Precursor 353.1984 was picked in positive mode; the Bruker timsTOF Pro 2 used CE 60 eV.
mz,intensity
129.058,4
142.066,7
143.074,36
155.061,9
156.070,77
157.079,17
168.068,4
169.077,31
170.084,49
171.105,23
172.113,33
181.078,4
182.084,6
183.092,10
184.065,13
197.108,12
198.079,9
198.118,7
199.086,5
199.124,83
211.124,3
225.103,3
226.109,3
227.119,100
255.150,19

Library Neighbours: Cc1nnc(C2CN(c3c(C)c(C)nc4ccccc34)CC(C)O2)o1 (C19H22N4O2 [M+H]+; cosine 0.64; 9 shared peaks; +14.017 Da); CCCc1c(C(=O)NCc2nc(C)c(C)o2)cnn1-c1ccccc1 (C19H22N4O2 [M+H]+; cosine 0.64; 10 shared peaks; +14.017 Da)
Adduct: [M+H]+
Neutral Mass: 352.1899
Formula: C20H24N4O2
Precursor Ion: C20H25N4O2+
Fragments: 227.119 C14H15N2O+, 199.124 C13H15N2+, 170.084 C11H10N2+, 156.070 C10H8N2+, 143.074 C10H9N+
Groups: benzene ring, pyridine, morpholine
Smiles: CCCc1ccc2nccc(N3CCOC(c4nnc(CC)o4)C3)c2c1
Name: 4-[2-(5-ethyl-1,3,4-oxadiazol-2-yl)morpholin-4-yl]-6-propylquinoline
